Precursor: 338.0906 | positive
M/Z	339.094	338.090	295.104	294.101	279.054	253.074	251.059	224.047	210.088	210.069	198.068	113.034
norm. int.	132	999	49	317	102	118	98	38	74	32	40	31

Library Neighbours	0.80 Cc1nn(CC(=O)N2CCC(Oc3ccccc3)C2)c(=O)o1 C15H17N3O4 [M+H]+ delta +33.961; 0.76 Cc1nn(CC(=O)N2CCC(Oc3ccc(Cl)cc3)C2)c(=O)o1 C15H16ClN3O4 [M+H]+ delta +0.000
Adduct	[M+H]+
Neutral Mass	337.0829
Candidate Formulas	C15H16ClN3O4 (+1.2 ppm), C10H17Cl2N7O2 (+3.7 ppm), C13H21ClFN3S2 (-4.8 ppm), C16H14F3N3S (-8.1 ppm), C12H15F3N3O3P (+8.9 ppm); 84 CHNOPSFCl formulas within 10 ppm
Formula	C15H16ClN3O4
Precursor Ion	C15H17ClN3O4+
Fragments	294.101 C14H17ClN3O2+, 224.047 C11H11ClNO2+, 210.088 C9H12N3O3+, 210.069 C11H13ClNO+, 198.068 C10H13ClNO+
Groups	amide, benzene ring, pyrrolidine, aryl chloride
Smiles	Cc1nn(CC(=O)N2CCC(Oc3cccc(Cl)c3)C2)c(=O)o1
Instrument	Bruker timsTOF Pro 2
Collision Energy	20 eV
Ccs	178.3
